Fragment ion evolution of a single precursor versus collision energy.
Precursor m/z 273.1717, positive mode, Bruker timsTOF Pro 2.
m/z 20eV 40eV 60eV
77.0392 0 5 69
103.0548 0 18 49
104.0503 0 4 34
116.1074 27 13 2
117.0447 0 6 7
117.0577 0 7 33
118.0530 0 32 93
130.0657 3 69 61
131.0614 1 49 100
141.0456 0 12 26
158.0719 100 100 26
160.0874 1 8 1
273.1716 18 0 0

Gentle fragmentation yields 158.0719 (C9H8N3+) as the main ion, while stronger fragmentation makes 131.0614 (C8H7N2+) the main ion.
Precursor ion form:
[M+H]+
What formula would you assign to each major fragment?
158.0719 C9H8N3+; 141.0456 C9H5N2+; 131.0614 C8H7N2+; 118.0530 C7H6N2+; 116.1074 C6H14NO+
State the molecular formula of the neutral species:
C15H20N4O
Predicted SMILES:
c1cncc(-c2n[nH]cc2CNCC2CCCOC2)c1
